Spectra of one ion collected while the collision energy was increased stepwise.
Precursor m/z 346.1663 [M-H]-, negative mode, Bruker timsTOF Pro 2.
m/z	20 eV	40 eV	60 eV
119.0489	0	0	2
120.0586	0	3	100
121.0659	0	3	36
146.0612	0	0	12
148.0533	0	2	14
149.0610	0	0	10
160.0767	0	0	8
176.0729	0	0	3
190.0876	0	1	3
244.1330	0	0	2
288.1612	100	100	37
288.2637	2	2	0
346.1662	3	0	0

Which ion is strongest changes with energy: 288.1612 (C17H22NO3-) at the low end, 120.0586 (C8H8O-) at the high end.
Formula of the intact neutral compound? C19H25NO5. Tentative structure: Cc1cc(C(=O)N2CCOC3CCCCC32)cc(C)c1OCC(=O)O.
